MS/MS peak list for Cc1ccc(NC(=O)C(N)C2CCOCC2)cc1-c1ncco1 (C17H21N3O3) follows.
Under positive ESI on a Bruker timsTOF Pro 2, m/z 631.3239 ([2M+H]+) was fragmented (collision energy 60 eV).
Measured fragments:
**major [>30%]** 175.0867 [C10H11N2O+]
**moderate [5-30%]** 97.0648 [C6H9O+]; 114.0920 [C6H12NO+]
Ion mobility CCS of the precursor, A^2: 286.6
